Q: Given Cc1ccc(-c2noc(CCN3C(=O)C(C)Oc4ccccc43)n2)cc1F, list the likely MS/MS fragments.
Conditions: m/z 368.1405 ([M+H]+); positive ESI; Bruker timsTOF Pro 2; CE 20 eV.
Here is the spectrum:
strong (>30%): 176.0711 [C10H10NO2+] 205.0777 [C11H10FN2O+] 218.0820 368.1418 [C20H19FN3O3+]
medium (5-30%): 148.0762 [C9H10NO+] 164.0712
Collision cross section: 185.0
